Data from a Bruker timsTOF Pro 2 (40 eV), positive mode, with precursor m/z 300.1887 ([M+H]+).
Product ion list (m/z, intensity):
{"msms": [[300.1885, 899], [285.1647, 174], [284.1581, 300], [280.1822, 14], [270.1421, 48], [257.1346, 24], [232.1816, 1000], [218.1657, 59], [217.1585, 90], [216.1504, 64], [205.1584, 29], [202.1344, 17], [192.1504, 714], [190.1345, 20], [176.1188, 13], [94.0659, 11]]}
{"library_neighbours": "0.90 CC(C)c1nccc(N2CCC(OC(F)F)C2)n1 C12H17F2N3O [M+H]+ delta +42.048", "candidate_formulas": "C10H21N9O2 (-1.3 ppm), C15H23F2N3O (+1.7 ppm), C9H25N5O6 (+3.1 ppm), C14H28ClF2NO (-4.4 ppm), C8H20F3N9 (+6.8 ppm); 14 CHNOPSFCl formulas within 10 ppm", "formula": "C15H23F2N3O", "fragments": "285.1647 C14H21F2N3O+; 284.1581 C14H20F2N3O+; 270.1421 C13H18F2N3O+; 218.1657 C13H20N3+", "neutral_losses": "CH3 (a methyl radical) to 285.1647", "smiles": "CC(C)c1cc(N2CCC(OC(F)F)C2)nc(C(C)C)n1"}
